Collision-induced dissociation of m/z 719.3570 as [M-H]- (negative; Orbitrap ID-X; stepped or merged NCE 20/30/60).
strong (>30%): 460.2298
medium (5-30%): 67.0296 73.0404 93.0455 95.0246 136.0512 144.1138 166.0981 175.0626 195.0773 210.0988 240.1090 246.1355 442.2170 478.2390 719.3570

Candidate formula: C30H48N12O9
Formula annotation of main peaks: 246.1355 C12H16N5O-; 166.0981 C8H12N3O-; 93.0455 C5H5N2-
Rings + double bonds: 13
Identified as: HSDVHK-NH2
Report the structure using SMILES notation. CC(C)C(NC(=O)C(CC(=O)O)NC(=O)C(CO)NC(=O)C(N)Cc1cnc[nH]1)C(=O)NC(Cc1cnc[nH]1)C(=O)NC(CCCCN)C(N)=O
